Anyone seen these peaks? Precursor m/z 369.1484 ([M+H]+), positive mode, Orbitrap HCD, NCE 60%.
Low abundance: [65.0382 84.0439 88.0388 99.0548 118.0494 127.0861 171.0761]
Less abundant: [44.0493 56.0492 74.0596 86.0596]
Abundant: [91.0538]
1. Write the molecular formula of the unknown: C17H24N2O5S
2. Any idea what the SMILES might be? COC(=O)C(C)NC(=O)C(CCSC)NC(=O)OCc1ccccc1
